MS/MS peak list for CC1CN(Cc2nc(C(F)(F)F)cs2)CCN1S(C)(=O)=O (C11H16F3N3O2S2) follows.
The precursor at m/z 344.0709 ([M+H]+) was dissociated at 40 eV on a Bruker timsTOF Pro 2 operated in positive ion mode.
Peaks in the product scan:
-----
84.081;2
97.076;2
111.092;11
112.100;6
113.108;4
191.085;100
-----
Collision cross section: 170.5
